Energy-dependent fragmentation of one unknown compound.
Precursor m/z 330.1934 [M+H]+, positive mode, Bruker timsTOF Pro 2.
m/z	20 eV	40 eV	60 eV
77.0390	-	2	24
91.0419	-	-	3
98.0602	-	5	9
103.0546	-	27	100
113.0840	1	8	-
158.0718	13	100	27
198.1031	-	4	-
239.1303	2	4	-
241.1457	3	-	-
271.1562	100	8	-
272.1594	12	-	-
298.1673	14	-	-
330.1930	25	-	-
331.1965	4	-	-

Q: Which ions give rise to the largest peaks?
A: 298.1673 C16H20N5O+; 271.1562 C15H19N4O+; 158.0718 C9H8N3+; 77.0390 C6H5+
Q: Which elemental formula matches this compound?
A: C17H23N5O2
Q: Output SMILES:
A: CNC(=O)C1(COC)CCCN1Cc1cnn(-c2ccccc2)n1
Q: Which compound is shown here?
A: 2-(methoxymethyl)-N-methyl-1-[(2-phenyl-2H-1,2,3-triazol-4-yl)methyl]pyrrolidine-2-carboxamide
